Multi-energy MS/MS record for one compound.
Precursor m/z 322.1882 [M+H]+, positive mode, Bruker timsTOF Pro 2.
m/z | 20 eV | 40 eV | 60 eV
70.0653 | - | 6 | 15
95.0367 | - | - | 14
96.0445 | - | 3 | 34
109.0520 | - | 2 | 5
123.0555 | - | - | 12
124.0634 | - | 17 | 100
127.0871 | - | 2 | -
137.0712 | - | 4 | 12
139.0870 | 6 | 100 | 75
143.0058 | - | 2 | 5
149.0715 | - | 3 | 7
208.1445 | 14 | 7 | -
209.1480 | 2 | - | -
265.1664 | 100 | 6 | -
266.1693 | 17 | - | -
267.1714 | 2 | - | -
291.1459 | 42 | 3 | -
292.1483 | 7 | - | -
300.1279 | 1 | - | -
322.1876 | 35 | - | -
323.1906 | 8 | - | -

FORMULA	C15H23N5O3
SMILES	c1ccc(OC2CCN(C(=O)CNC(=O)NC)C2)c(N(C)C)n1
